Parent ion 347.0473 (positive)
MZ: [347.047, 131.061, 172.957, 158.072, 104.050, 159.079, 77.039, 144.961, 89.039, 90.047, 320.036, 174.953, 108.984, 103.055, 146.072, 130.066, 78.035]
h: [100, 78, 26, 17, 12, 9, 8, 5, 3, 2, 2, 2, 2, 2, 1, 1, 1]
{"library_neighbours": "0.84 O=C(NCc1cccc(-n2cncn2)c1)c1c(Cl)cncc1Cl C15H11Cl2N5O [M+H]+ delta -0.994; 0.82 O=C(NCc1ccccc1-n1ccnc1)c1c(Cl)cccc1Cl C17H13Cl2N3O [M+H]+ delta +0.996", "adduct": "[M+H]+", "neutral_mass": "346.0388", "formula": "C16H12Cl2N4O", "fragments": "172.957 C7H3Cl2O+, 158.072 C9H8N3+, 144.961 C6H3Cl2+, 104.050 C7H6N+, 77.039 C6H5+", "groups": "amide; benzene ring; aryl chloride", "smiles": "O=C(NCc1cccc(-n2cncn2)c1)c1c(Cl)cccc1Cl", "name": "2,6-dichloro-N-{[3-(1H-1,2,4-triazol-1-yl)phenyl]methyl}benzamide", "instrument": "Bruker timsTOF Pro 2", "collision_energy": "20/40/60 eV combined", "ccs": "180.1"}
